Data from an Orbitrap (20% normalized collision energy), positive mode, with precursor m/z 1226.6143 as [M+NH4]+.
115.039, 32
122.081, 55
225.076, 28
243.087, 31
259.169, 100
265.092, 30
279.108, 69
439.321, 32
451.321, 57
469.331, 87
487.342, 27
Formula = C57H92O27
Precursor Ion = C57H96NO27+
Class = Terpene glycosides
Np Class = Terpenoids / Triterpenoids / Oleanane triterpenoids
Smiles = CC1OC(OC2C(OC(=O)C34CCC(C)(C)CC3C3=CCC5C6(C)CC(O)C(OC7OC(CO)C(O)C(O)C7O)C(C)(CO)C6C(O)CC5(C)C3(C)CC4)OCC(O)C2O)C(O)C(O)C1OC1OCC(O)C(OC2OCC(O)(CO)C2O)C1O
Name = Butyroside A
Main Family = Sapotaceae
